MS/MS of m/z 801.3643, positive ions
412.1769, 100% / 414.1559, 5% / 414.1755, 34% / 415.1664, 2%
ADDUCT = [2M+Na]+
NEUTRAL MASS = 389.1870
FORMULA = C21H28ClN3O2
INSTRUMENT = Bruker timsTOF Pro 2
COLLISION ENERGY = 20 eV
CCS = 276.8
